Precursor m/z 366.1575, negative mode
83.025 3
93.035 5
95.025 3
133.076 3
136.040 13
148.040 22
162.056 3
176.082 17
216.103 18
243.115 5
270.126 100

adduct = [M-H]-
formula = C19H21N5O3
fragments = 270.126 C15H16N3O2-; 216.103 C13H14NO2-; 148.040 C8H6NO2-
smiles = Cc1nc(COc2cccc(C(=O)N3CCCCC3c3cn[nH]c3)c2)no1
instrument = Bruker timsTOF Pro 2
collision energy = 40 eV
ccs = 183.8
